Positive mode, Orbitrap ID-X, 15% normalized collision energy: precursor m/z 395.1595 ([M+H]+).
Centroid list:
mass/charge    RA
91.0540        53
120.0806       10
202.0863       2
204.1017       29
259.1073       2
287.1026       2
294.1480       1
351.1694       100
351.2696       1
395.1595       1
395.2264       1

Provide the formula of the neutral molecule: C22H22N2O5
Candidate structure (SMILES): O=C(NCC(=O)N1CCC2(CC1)OC(=O)c1ccccc12)OCc1ccccc1
